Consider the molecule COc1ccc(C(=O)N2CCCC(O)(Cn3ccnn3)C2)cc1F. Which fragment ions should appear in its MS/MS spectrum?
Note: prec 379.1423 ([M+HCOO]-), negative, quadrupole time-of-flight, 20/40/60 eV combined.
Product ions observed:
strong (>30%): 68.025 [C2H2N3-] 250.090 [C13H13FNO3-] 333.136 [C16H18FN4O3-] 379.141
medium (5-30%): 138.013 250.085
weak (<5%): 134.076
Collision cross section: 182.7
